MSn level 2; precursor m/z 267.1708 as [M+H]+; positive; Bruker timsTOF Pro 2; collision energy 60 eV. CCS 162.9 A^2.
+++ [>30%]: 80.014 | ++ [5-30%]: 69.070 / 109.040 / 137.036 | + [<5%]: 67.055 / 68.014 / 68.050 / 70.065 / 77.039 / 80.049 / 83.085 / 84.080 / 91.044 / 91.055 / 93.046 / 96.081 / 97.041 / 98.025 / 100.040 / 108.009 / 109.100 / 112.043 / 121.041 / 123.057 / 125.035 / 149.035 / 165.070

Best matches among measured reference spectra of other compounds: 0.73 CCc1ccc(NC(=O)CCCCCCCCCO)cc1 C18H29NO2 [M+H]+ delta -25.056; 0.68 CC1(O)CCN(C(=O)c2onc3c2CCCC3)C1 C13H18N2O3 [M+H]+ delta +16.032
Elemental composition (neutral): C14H22N2O3
What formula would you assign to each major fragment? 137.036 C6H5N2O2+, 125.035 C5H5N2O2+, 109.040 C5H5N2O+, 83.085 C6H11+, 80.014 C4H2NO+, 70.065 C4H8N+, 69.070 C5H9+, 68.014 C3H2NO+
Marker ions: 70.065 = pyrrolinium (proline/pyrrolidine immonium)
Structure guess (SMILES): COC(=O)c1cnoc1CN1CCCC1C(C)(C)C
